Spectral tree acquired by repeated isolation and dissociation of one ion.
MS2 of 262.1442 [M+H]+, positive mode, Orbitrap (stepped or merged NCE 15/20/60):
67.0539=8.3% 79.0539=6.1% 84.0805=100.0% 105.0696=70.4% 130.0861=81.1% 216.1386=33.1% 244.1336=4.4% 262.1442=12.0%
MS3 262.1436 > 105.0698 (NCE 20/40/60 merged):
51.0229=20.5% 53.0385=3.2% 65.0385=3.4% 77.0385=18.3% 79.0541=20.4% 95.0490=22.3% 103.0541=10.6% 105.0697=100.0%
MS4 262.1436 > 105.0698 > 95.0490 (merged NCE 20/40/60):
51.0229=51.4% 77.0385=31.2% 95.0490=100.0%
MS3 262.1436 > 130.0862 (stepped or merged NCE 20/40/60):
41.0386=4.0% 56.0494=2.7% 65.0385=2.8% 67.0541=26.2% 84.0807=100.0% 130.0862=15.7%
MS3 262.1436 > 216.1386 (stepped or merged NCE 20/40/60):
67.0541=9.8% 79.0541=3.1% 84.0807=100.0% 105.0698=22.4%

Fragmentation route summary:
C15H20NO3+ -(C7H11NO3)-> C8H9+
C15H20NO3+ -(C9H8O)-> C6H12NO2+
C15H20NO3+ -(CH2O2)-> C14H18NO+
1. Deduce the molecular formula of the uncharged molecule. C15H19NO3
2. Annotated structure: Cc1cccc(CC(=O)NC2(C(=O)O)CCCC2)c1
